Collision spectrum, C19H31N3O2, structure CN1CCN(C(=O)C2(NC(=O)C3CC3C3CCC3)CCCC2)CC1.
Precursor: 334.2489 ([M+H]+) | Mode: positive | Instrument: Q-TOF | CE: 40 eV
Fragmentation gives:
high, >30%: 84.0814	101.1082. mid, 5-30%: 123.0811	206.1551	95.0864. low, <5%: 79.0551	105.0704	138.0919	99.0925	81.0707.
Ion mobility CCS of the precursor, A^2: 183.7
